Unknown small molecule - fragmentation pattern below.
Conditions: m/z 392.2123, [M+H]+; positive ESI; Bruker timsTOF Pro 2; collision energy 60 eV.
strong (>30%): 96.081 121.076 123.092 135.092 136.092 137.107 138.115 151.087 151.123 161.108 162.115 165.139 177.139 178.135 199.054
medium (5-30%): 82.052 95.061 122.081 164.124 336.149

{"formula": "C19H29N5O2S", "smiles": "CC1CCCc2nc(S(=O)(=O)NC3CCc4nc(C(C)(C)C)cn4C3)cn21"}
